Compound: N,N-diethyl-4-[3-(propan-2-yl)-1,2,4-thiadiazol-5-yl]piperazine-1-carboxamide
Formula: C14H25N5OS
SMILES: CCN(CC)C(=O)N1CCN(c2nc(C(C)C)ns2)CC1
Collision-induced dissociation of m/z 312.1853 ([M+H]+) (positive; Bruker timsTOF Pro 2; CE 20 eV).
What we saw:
mz: 72.045 100.076 239.097 312.186
rel. int.: 0.050 1.000 0.065 0.419
assignment: [C3H6NO+] [C5H10NO+] [C10H15N4OS+] [C14H26N5OS+]
